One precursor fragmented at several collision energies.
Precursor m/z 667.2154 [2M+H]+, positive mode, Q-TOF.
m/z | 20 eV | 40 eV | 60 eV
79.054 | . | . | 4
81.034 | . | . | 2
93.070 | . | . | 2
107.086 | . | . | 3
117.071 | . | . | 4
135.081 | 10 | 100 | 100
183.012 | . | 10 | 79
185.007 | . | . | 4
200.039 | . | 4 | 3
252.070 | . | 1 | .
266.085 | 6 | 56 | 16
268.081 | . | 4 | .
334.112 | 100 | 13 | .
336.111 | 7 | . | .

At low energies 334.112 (C17H20NO4S+) dominates the spectrum; 135.081 (C9H11O+) does so at high energies.
{"fragments": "334.112 C17H20NO4S+, 266.085 C13H16NO3S+, 183.012 C8H7O3S+, 135.081 C9H11O+", "formula": "C17H19NO4S", "name": "2-(furan-2-yl)-1-(3-methanesulfonylbenzoyl)piperidine", "smiles": "C1CCN(C(=O)c2cccc(S(C)(=O)=O)c2)C(c2ccco2)C1"}
